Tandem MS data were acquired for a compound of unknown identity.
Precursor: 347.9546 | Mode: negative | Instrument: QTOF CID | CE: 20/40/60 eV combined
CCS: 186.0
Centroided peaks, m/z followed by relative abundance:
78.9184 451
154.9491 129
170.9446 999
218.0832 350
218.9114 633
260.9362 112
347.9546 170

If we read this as [M-H]-, the neutral should be 347.9546 + 1.0073 = 348.9619 Da.
The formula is C11H12BrNO5S (-0.2 ppm, RDBE 6).
Peak-by-peak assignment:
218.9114 C6H4BrO2S-, loss of C5H7NO3
154.9491 C6H4Br-, loss of C5H7NO5S
78.9184 Br-, loss of C11H11NO5S; bromide
Fragments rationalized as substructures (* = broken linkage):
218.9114 *S(=O)(=O)c1cccc(Br)c1
154.9491 *c1cccc(Br)c1
Verdict: O=C(O)C1COCCN1S(=O)(=O)c1cccc(Br)c1 (formula C11H12BrNO5S).
